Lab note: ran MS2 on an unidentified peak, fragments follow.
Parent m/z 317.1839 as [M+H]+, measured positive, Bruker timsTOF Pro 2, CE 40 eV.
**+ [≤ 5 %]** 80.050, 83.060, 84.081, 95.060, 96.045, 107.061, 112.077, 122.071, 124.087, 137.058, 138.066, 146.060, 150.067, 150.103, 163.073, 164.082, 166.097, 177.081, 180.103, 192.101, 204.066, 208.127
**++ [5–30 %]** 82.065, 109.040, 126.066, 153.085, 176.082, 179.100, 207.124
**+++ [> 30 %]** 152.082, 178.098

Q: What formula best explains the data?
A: C14H20N8O
Q: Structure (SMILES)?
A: n1nc(CN2CCN(c3nccc(OC)n3)CC2)n(C2CC2)n1
Q: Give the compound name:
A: 2-{4-[(1-cyclopropyl-1H-1,2,3,4-tetrazol-5-yl)methyl]piperazin-1-yl}-4-methoxypyrimidine
